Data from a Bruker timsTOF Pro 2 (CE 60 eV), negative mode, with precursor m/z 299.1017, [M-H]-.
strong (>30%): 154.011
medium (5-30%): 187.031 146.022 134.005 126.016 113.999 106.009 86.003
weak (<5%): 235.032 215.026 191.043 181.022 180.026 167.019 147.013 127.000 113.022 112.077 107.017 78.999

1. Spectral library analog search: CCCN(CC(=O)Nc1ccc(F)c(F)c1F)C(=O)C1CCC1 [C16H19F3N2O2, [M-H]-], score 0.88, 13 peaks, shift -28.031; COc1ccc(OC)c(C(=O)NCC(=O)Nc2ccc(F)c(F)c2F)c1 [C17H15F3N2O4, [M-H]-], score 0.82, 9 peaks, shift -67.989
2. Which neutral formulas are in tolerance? C9H21FN4O2S2 (-0.1 ppm), C14H15F3N2O2 (+1.4 ppm), C9H18F2N4O3S (+7.4 ppm), C11H19F3N2O2S (-9.9 ppm); 42 CHNOPSFCl formulas within 10 ppm
3. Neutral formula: C14H15F3N2O2
4. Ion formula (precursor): C14H14F3N2O2-
5. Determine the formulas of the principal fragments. 154.011 C7H2F2NO-; 134.005 C7HFNO-; 106.009 C6HFN-
6. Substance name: 2-(1-cyclobutyl-N-methylformamido)-N-(2,3,4-trifluorophenyl)acetamide
7. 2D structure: CN(CC(=O)Nc1ccc(F)c(F)c1F)C(=O)C1CCC1
